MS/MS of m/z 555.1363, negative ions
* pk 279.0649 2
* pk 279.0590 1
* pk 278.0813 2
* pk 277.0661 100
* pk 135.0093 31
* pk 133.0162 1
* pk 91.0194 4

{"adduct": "[2M-H]-", "formula": "C13H14N2O3S", "fragments": "135.0093 C7H3O3-, 91.0194 C6H3O-", "smiles": "Cc1nc(C)c(CNC(=O)c2c(O)cccc2O)s1", "instrument": "Bruker timsTOF Pro 2", "collision_energy": "stepped 20/40/60 eV", "ccs": "222.3"}
